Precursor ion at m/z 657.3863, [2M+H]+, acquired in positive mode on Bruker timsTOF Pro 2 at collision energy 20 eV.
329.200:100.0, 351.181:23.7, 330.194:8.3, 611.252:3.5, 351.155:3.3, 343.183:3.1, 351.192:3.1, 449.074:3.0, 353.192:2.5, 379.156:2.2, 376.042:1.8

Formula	C18H24N4O2
